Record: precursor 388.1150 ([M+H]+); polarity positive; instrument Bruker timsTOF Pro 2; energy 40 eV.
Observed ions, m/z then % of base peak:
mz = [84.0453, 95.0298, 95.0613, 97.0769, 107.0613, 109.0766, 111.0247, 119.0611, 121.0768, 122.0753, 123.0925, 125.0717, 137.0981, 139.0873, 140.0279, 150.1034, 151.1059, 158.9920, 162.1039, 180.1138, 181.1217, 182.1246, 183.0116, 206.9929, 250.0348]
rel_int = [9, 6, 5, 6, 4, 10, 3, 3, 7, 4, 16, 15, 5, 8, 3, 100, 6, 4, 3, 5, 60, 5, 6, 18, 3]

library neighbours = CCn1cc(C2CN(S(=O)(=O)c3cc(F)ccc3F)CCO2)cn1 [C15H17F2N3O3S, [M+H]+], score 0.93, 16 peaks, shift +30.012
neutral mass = 387.1064
candidate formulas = C16H19F2N3O4S (+3.3 ppm), C21H22ClNO2S (+4.5 ppm), C9H19F5N5O4P (-4.5 ppm), C11H23ClF4N3O3P (-6.3 ppm), C22H14F5N (+8.0 ppm); 136 CHNOPSFCl formulas within 10 ppm
formula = C16H19F2N3O4S
fragments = 206.9929 C7H5F2O3S+, 109.0766 C6H9N2+, 97.0769 C5H9N2+, 84.0453 C4H6NO+
rdbe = 8
smiles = CCn1cc(C2CN(S(=O)(=O)c3ccccc3OC(F)F)CCO2)cn1
name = 4-[2-(difluoromethoxy)benzenesulfonyl]-2-(1-ethyl-1H-pyrazol-4-yl)morpholine
